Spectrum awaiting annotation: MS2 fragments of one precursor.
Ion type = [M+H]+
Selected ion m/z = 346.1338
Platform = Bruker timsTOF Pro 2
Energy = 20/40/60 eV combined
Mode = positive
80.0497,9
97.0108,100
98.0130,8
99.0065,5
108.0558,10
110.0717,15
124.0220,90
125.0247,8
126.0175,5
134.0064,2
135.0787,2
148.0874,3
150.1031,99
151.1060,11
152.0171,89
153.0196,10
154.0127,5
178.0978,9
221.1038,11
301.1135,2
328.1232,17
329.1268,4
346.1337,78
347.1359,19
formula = C16H19N5O2S
smiles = Cn1ccc(N2CCCC(NC(=O)c3scnc3C3CC3)C2=O)n1
